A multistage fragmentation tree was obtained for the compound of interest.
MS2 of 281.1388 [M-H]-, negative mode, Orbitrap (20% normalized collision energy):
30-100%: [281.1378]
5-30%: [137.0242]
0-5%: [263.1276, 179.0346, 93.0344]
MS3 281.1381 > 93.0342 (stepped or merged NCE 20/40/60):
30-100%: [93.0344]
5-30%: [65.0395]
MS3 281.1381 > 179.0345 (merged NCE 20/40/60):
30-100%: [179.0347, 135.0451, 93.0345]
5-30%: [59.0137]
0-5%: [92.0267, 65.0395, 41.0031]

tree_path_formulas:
C15H21O5- -(C9H16O4)-> C6H5O-
C15H21O5- -(C6H14O)-> C9H7O4-
{"formula": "C15H22O5", "name": "Hydroxysydonic acid", "smiles": "C(C)(O)(CCCC(C)(C)O)c1ccc(C(=O)O)cc1O", "reported_from": "Aspergillus sydowii"}
